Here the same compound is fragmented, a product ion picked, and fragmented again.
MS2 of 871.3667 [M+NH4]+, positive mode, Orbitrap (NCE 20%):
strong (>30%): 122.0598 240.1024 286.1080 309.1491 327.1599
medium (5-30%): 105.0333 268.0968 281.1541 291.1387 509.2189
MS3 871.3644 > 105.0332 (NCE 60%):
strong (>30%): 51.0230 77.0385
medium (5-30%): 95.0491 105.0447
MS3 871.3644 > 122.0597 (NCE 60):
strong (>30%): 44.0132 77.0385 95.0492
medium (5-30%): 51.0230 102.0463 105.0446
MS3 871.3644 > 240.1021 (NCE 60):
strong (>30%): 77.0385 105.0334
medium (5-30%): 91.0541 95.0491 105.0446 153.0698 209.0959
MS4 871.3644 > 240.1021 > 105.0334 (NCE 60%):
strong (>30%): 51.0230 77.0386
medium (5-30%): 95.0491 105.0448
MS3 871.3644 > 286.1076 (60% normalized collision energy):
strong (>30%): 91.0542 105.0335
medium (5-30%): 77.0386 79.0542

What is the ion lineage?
C47H55N2O14+ -(C40H50N2O13)-> C7H5O+
C47H55N2O14+ -(C40H47NO13)-> C7H8NO+
C47H55N2O14+ -(C32H41NO12)-> C15H14NO2+ -(C8H9NO)-> C7H5O+
C47H55N2O14+ -(C31H39NO10)-> C16H16NO4+
What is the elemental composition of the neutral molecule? C47H51NO14. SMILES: CC(=O)OC1C(=O)C2(C)C(O)CC3OCC3(OC(C)=O)C2C(OC(=O)c2ccccc2)C2(O)CC(OC(=O)C(O)C(NC(=O)c3ccccc3)c3ccccc3)C(C)=C1C2(C)C.
